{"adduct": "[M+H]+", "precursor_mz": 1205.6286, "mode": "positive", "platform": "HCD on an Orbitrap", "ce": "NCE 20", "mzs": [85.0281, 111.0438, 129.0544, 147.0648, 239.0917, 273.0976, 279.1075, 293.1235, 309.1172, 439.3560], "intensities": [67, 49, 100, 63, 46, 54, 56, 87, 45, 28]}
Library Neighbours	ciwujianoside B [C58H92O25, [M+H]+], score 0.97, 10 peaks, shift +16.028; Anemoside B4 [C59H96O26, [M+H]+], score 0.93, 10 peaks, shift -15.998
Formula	C59H96O25
Fragments	309.1172 C12H21O9+, 293.1235 C12H21O8+, 279.1075 C11H19O8+, 273.0976 C12H17O7+, 147.0648 C6H11O4+, 129.0544 C6H9O3+, 111.0438 C6H7O2+, 85.0281 C4H5O2+
Class	Prenol lipids
Np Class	Terpenoids / Triterpenoids / Lupane triterpenoids
Smiles	C=C(C)C1CCC2(C(=O)OC3OC(COC4OC(CO)C(OC5OC(C)C(O)C(O)C5O)C(O)C4O)C(O)C(O)C3O)CCC3(C)C(CCC4C5(C)CCC(OC6OCC(O)C(O)C6OC6OC(C)C(O)C(O)C6O)C(C)(C)C5CCC43C)C12
Name	Cussosaponin C
Main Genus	Pulsatilla
